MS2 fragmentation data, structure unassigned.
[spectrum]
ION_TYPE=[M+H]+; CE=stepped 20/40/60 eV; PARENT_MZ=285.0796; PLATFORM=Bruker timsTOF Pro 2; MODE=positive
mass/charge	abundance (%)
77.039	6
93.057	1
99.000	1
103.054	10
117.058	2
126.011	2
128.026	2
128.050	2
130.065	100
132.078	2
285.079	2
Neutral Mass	284.0716
Precursor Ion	C16H14ClN2O+
Fragments	130.065 C9H8N+, 77.039 C6H5+
Diagnostic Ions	130.065 = indolylmethyl (quinolinium); 77.039 = phenyl
Formula	C16H13ClN2O
Rdbe	11
Class	Organoheterocyclic compounds > Indoles and derivatives
Groups	amide, benzene ring, indole, aryl chloride
Smiles	O=C(Cc1c[nH]c2ccccc12)Nc1ccc(Cl)cc1
